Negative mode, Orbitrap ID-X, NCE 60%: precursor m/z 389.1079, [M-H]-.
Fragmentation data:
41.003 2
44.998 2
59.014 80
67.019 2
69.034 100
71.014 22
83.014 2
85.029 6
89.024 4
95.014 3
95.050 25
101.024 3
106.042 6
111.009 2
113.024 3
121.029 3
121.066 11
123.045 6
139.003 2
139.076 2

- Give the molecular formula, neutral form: C16H22O11
- Proposed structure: C=CC1C(OC2OC(CO)C(O)C(O)C2O)OC=C(C(=O)O)C1CC(=O)O
- Common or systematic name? Secologanoside
- Occurrence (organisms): Sinoadina racemosa, Poraqueiba guianensis, Olea europaea, Lonicera japonica and others
